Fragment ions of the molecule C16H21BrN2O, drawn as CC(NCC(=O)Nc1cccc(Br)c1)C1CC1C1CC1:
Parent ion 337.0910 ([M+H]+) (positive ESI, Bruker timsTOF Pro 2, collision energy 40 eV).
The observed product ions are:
65.0392	11	C5H5+
67.0544	100	C5H7+
68.0498	8	C4H6N+
79.0539	14	C6H7+
81.0701	50	C6H9+
82.0655	19	C5H8N+
93.0580	14	C6H7N+
109.1014	41	C8H13+
171.9768	53	C6H7BrN+
183.9752	23	C7H7BrN+
CCS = 177.3
